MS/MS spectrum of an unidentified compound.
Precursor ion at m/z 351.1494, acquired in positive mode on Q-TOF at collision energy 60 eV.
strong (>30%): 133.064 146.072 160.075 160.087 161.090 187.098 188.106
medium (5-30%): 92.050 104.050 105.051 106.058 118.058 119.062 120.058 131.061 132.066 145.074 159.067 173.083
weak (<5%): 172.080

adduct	[M+H-H2O]+
formula	C24H20N2O2
smiles	NC(=O)C1Cc2ccccc2CN1C(=O)c1ccc2c(c1)Cc1ccccc1-2
